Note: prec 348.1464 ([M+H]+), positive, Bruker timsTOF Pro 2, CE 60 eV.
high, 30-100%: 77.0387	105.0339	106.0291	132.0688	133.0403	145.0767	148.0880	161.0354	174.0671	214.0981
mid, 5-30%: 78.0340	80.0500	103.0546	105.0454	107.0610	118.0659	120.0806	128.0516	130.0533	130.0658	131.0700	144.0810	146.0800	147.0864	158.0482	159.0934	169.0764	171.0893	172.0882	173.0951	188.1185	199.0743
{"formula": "C19H17N5O2", "smiles": "n1[nH]c(-c2ccco2)cc1C(=O)Nc1ccc(-n2nc(C)cc2C)cc1"}
